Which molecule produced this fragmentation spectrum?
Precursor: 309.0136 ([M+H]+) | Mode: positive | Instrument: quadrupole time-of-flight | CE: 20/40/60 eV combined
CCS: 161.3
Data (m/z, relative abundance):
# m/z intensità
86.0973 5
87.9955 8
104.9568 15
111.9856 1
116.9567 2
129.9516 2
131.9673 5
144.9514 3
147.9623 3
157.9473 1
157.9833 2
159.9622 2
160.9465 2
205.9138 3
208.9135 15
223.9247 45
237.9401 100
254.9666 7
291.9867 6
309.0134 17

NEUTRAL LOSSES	H3N (ammonia) to 291.9867
FORMULA	C10H13ClN2O3S2
SMILES	CN(CC1CC1)C(=O)c1cc(Cl)sc1S(N)(=O)=O
NAME	5-chloro-N-(cyclopropylmethyl)-N-methyl-2-sulfamoylthiophene-3-carboxamide
